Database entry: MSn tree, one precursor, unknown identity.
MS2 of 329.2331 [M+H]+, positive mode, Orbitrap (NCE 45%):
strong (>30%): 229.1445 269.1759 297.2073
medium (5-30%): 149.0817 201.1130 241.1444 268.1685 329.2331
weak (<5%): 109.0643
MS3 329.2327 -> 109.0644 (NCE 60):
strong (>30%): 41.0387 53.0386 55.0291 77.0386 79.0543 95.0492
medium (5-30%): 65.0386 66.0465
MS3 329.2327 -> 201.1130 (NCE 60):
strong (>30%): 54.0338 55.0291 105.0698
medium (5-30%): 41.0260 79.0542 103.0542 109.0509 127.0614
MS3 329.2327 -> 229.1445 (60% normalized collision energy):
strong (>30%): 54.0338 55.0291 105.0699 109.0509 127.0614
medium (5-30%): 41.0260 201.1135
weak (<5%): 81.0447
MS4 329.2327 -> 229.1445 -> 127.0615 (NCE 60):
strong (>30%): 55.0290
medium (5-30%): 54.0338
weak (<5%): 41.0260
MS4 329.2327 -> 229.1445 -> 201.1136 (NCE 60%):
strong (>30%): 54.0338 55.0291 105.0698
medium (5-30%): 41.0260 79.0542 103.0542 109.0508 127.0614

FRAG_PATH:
C19H29N4O+ -(C12H20N4)-> C7H9O+
C19H29N4O+ -(C8H16O)-> C11H13N4+
C19H29N4O+ -(C6H12O)-> C13H17N4+ -(C2H4)-> C11H13N4+
FORMULA	C19H28N4O
SMILES	CCn1c(Cc2ccccc2C)nnc1N1CCCC(C)(OC)C1
